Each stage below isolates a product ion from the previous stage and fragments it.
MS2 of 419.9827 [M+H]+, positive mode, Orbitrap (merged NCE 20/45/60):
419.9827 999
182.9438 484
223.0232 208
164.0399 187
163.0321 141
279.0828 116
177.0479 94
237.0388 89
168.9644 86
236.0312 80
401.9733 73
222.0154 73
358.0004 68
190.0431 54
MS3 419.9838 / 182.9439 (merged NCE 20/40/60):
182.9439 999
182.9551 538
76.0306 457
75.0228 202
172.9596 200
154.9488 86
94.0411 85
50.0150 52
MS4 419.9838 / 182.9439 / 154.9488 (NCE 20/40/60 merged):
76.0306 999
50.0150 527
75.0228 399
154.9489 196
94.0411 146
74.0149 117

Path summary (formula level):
C17H15BrN3OS2+, minus C10H11N3S2 gives C7H4BrO+, minus CO gives C6H4Br+
Formula: C17H14BrN3OS2
Smiles: Nc1nc(SCC(=O)c2ccc(Br)cc2)nc2sc3c(c12)CCC3
